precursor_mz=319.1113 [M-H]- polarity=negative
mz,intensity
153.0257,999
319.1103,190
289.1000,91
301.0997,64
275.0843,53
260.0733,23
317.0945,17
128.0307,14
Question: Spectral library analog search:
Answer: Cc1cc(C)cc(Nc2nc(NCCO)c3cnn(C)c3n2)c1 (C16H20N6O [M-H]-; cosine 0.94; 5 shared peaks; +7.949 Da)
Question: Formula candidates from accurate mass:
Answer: C17H13FN6 (0.0 ppm), C19H16F4 (-0.7 ppm), C11H20F4N2O2S (+1.3 ppm), C14H14F2N6O (-3.6 ppm), C8H22ClFN6O2S (-3.7 ppm); 30 CHNOPSFCl formulas within 5 ppm
Question: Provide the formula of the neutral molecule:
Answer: C14H14F2N6O
Question: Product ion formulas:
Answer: 301.0997 C14H11F2N6-; 289.1000 C13H11F2N6-; 275.0843 C12H9F2N6-
Question: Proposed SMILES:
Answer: c1(F)cc(Nc2nc(NCCO)c3cnn(C)c3n2)ccc1F
Question: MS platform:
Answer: Orbitrap ID-X
Question: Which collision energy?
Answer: NCE 30
